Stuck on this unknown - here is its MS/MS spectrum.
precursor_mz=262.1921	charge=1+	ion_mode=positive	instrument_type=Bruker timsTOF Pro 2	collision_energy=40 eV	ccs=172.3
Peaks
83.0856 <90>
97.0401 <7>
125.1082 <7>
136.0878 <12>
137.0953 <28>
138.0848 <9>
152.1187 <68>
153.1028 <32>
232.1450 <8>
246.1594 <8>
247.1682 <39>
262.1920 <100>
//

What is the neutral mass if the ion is [M+H]+? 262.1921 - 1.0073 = 261.1848 Da.
Q: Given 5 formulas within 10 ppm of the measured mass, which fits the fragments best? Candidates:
C15H23N3O +2.7 ppm, 97%
C13H28NO2P -3.6 ppm, 86%
C8H20FN9 +8.6 ppm, 91%
The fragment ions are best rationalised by C15H23N3O (delta +2.7 ppm, RDBE 6).
Diagnostic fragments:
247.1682 C14H21N3O+, loss of a methyl radical (CH3)
232.1450 C13H18N3O+, loss of C2H6
152.1187 C8H14N3+, loss of C7H10O
136.0878 C7H10N3+, loss of C8H14O
83.0856 C6H11+, loss of C9H13N3O
Likely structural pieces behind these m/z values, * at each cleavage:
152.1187 *Nc1cnc(C(C)(C)C)nc1
83.0856 *C1(C)CCCC1
Note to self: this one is CC1(C(=O)Nc2cnc(C(C)(C)C)nc2)CCCC1, C15H23N3O.
